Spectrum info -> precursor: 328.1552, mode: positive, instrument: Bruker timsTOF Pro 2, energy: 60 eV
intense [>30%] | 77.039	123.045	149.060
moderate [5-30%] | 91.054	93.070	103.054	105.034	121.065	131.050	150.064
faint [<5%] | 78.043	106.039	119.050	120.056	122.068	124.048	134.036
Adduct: [M+H]+
Formula: C19H21NO4
Smiles: COC(=O)c1cccc(CN(C)Cc2ccc3c(c2)OCCO3)c1
